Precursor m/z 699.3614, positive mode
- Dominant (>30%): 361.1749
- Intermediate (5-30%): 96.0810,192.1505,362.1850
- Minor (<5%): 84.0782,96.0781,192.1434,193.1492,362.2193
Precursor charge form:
[2M+Na]+
State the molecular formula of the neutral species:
C18H22N6O
Interpreted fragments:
361.1749 C18H22N6NaO+, 192.1505 C11H18N3+, 96.0810 C6H10N+
rdbe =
11
Proposed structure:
Cc1cc(C)n(CC2CCCN2Cc2nc(-c3ccccn3)no2)n1
Which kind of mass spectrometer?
Bruker timsTOF Pro 2
Collision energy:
stepped 20/40/60 eV
Collision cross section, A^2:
246.5
